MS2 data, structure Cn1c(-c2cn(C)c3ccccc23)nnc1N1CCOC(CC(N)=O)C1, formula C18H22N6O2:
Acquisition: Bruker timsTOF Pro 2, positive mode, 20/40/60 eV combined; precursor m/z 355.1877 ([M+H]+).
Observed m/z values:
{(355.190, 100)(C18H23N6O2+) (338.162, 22)(C18H20N5O2+) (310.168, 11)(C17H20N5O+) (296.152, 5)(C16H18N5O+) (272.152, 18)(C14H18N5O+) (268.120, 3)(C14H14N5O+) (264.126, 10)(C15H14N5+) (254.141, 14)(C14H16N5+) (240.126, 22)(C13H14N5+) (237.115, 3)(C14H13N4+) (226.110, 3)(C12H12N5+) (186.104, 3) (171.088, 6) (156.069, 13) (145.078, 3) (84.046, 3)(C4H6NO+)}
Ion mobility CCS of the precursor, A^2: 186.6
